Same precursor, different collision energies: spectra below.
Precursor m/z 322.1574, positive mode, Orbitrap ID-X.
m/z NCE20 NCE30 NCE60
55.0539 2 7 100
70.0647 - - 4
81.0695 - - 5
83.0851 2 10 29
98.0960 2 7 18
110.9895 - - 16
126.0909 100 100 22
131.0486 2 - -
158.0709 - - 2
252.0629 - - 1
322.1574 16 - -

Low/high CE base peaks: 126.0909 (C7H12NO+) / 55.0539 (C4H7+).
Q: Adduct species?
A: [M+H]+
Q: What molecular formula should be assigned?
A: C16H23N3O2S
Q: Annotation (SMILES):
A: O=C(c1cccs1)N1CCN(C(=O)N2CCCCCC2)CC1
